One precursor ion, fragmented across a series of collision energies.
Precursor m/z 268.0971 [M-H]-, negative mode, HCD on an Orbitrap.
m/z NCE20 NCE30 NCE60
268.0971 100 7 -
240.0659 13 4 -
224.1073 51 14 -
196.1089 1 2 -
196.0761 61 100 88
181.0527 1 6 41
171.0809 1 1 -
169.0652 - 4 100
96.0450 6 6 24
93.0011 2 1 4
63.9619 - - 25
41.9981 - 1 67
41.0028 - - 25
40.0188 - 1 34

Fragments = 240.0659 C14H10NO3-; 224.1073 C15H14NO-; 196.0761 C13H10NO-; 181.0527 C12H7NO-; 96.0450 C5H6NO-; 41.9981 CNO-; 41.0028 C2HO-; 40.0188 C2H2N-
Formula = C16H15NO3
Smiles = O=C(NC1(C(=O)O)CCC1)c1ccc2ccccc2c1
